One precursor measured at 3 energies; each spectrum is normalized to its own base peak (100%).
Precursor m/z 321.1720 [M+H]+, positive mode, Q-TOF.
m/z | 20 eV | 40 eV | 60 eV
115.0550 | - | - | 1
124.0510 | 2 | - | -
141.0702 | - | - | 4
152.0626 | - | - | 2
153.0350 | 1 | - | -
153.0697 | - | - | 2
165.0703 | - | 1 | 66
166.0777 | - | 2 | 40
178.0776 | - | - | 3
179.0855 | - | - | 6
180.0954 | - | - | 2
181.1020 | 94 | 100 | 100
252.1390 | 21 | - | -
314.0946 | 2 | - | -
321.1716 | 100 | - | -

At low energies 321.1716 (C19H21N4O+) dominates the spectrum; 181.1020 (C14H13+) does so at high energies.
Fragments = 252.1390 C17H18NO+, 181.1020 C14H13+, 166.0777 C13H10+, 165.0703 C13H9+
Formula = C19H20N4O
Smiles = Cc1cccc(-c2ccc(CNC(=O)CCn3cncn3)cc2)c1
